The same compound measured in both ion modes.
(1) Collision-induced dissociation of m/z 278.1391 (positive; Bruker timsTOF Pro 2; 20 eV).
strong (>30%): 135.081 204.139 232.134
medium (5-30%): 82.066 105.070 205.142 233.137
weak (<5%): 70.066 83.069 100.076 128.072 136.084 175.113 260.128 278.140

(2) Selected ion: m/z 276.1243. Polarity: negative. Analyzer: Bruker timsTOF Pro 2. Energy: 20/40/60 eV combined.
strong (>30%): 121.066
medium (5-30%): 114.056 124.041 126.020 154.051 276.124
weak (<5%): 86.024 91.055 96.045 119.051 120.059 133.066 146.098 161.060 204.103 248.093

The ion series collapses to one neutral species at 277.1318 from 278.1391 as [M+H]+, 277.1316 from 276.1243 as [M-H]-.
From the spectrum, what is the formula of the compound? C15H19NO4
For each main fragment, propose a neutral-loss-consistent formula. from the [M-H]- precursor, 154.051 C7H8NO3-, 126.020 C5H4NO3-, 124.041 C6H6NO2-, 121.066 C8H9O-, 114.056 C5H8NO2-
Molecular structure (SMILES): Cc1ccc(OCC(=O)NC2(C(=O)O)CCC2)c(C)c1
Name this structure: 1-[2-(2,4-dimethylphenoxy)acetamido]cyclobutane-1-carboxylic acid
